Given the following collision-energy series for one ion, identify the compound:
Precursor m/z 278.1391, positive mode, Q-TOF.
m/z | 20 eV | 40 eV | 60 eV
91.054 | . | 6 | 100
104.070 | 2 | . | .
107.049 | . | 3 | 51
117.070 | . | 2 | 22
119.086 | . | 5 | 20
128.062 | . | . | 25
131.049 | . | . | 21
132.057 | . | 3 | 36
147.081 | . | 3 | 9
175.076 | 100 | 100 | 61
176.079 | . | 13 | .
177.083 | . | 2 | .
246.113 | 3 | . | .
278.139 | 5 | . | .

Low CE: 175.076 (C11H11O2+) most intense. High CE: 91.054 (C7H7+) most intense.
Adduct: [M+H]+. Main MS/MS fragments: 175.076 C11H11O2+, 132.057 C9H8O+, 131.049 C9H7O+, 128.062 C10H8+, 119.086 C9H11+, 117.070 C9H9+, 107.049 C7H7O+, 91.054 C7H7+. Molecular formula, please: C15H19NO4. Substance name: methyl 3-[(3-hydroxy-5,6,7,8-tetrahydronaphthalen-2-yl)formamido]propanoate. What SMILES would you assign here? COC(=O)CCNC(=O)c1cc2c(cc1O)CCCC2.
